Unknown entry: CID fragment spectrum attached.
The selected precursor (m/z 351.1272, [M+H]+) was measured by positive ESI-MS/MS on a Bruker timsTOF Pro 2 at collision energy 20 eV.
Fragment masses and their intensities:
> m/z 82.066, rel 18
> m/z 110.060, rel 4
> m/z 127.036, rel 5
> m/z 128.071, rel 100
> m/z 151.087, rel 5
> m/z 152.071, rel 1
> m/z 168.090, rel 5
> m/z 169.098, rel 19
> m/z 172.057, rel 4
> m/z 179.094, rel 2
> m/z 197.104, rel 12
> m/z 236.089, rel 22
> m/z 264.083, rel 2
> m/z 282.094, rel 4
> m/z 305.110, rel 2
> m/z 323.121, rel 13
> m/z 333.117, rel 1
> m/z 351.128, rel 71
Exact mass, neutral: 350.1190. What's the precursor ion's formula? C16H17F2N4O3+. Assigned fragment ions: 236.089 C13H12F2NO+; 197.104 C8H13N4O2+; 128.071 C6H10NO2+; 127.036 C7H5F2+; 82.066 C5H8N+. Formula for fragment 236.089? C13H12F2NO+. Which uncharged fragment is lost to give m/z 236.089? C3H5N3O2. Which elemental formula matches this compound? C16H16F2N4O3. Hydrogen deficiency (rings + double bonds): 10. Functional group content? carboxylic acid, amide, benzene ring, aryl fluoride. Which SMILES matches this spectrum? O=C(Cc1cccc(F)c1F)NC1CC(C(=O)O)CC1n1ccnn1.
